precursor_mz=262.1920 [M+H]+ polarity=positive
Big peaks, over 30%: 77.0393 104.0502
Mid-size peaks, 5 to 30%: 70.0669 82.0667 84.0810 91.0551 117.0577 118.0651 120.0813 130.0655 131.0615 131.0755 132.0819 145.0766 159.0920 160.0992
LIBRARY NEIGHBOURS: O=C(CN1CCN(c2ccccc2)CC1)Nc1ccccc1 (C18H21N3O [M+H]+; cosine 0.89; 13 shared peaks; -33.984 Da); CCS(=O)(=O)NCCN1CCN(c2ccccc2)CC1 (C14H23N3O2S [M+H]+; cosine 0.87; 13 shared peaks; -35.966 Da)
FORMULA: C15H23N3O
PRECURSOR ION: C15H24N3O+
FRAGMENTS: 145.0766 C9H9N2+, 132.0819 C9H10N+, 120.0813 C8H10N+, 117.0577 C8H7N+, 104.0502 C7H6N+, 91.0551 C7H7+, 77.0393 C6H5+, 70.0669 C4H8N+
DIAGNOSTIC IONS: 77.0393 = phenyl, 70.0669 = pyrrolinium (proline/pyrrolidine immonium)
SMILES: OC1(CN2CCN(c3ccccc3)CC2)CCNC1
INSTRUMENT: Bruker timsTOF Pro 2
COLLISION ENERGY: 60 eV
CCS: 164.6
